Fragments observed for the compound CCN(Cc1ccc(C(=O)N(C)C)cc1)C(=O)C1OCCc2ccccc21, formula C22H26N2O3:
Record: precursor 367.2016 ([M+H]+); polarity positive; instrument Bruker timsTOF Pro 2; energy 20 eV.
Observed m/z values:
30-100% | 133.0658 [C9H9O+], 162.0923 [C10H12NO+], 367.2024 [C22H27N2O3+]
5-30% | 134.0973 [C9H12N+], 204.1028 [C12H14NO2+], 205.1347 [C12H17N2O+], 282.1497 [C18H20NO2+], 294.1492 [C19H20NO2+], 310.1443 [C19H20NO3+], 322.1449 [C20H20NO3+], 349.1917 [C22H25N2O2+]
0-5% | 105.0707 [C8H9+]
Ion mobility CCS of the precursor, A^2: 193.5
